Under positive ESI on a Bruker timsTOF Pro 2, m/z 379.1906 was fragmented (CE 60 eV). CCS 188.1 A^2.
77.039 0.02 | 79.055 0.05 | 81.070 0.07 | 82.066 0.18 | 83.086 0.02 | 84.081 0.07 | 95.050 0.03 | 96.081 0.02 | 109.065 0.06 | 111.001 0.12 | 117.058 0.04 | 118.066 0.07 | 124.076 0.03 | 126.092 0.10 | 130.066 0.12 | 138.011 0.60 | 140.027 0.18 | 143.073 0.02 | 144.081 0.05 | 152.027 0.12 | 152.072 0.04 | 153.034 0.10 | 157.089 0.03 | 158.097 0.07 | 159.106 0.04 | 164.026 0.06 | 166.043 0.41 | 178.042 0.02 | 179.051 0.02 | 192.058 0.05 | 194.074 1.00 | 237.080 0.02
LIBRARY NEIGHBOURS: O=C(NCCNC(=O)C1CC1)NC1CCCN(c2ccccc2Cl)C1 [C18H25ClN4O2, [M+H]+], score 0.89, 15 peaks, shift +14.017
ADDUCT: [M+H]+
CANDIDATE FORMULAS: C19H27ClN4O2 (+2.8 ppm), C13H28F2N2O8 (+5.2 ppm), C14H27ClF4N4O (+6.3 ppm), C11H28F2N6O4S (-7.3 ppm), C11H26ClF3N8O (-9.8 ppm); 77 CHNOPSFCl formulas within 10 ppm
FORMULA: C19H27ClN4O2
PRECURSOR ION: C19H28ClN4O2+
FRAGMENTS: 194.074 C11H13ClN+; 166.043 C9H9ClN+; 152.027 C8H7ClN+; 140.027 C7H7ClN+; 138.011 C7H5ClN+; 130.066 C9H8N+; 111.001 C6H4Cl+; 82.066 C5H8N+
GROUPS: amide, aniline nitrogen, urea, benzene ring, piperidine, aryl chloride
SMILES: C1CC(NC(=O)N2CCC(CC(N)=O)CC2)CN(c2ccccc2Cl)C1
NAME: 4-(carbamoylmethyl)-N-[1-(2-chlorophenyl)piperidin-3-yl]piperidine-1-carboxamide
